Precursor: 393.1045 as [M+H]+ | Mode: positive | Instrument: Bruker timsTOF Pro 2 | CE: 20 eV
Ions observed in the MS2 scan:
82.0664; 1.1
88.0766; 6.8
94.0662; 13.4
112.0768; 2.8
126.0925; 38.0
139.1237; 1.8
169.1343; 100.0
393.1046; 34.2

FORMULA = C16H21BrN6O
SMILES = CN1CCC2OCCN(Cc3nnnn3-c3ccccc3Br)C2C1
